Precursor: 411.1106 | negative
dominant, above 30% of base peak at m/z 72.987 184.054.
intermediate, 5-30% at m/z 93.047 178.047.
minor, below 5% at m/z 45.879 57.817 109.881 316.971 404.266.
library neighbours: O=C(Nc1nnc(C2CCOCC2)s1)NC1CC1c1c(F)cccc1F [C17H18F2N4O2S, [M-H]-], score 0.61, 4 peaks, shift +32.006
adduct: [M-H]-
formula: C18H19F3N4O2S
precursor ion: C18H18F3N4O2S-
smiles: O=C(Nc1nnc(C2CCOCC2)s1)NC1(c2ccc(C(F)(F)F)cc2)CC1
instrument: Bruker timsTOF Pro 2
collision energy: 60 eV
ccs: 213.9
